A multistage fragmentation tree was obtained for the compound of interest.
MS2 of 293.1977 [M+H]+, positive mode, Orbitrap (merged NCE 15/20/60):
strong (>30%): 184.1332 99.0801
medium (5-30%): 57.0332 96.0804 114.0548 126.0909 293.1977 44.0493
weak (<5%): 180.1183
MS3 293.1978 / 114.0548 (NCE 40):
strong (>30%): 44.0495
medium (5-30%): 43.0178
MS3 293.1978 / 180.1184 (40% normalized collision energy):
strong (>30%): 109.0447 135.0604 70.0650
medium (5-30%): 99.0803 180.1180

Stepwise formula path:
C15H25N4O2+, minus C10H17N3 gives C5H8NO2+
FORMULA	C15H24N4O2
SMILES	CC(Cn1cc(C2CC2)nn1)NC(=O)C1(C)CCCOC1
